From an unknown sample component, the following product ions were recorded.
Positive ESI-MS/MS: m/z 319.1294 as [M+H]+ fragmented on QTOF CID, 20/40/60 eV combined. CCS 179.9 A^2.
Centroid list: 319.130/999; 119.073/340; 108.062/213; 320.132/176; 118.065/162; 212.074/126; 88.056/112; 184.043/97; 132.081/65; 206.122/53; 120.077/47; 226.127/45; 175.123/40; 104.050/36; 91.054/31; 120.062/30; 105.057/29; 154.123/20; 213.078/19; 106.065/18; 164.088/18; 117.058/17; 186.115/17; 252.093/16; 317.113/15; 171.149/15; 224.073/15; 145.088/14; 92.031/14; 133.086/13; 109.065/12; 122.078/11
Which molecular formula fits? C14H20F2N2O2S
Can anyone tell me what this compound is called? 1-(2,2-difluoroethyl)-4-[4-(ethanesulfonyl)phenyl]piperazine
Give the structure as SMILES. CCS(=O)(=O)c1ccc(N2CCN(CC(F)F)CC2)cc1
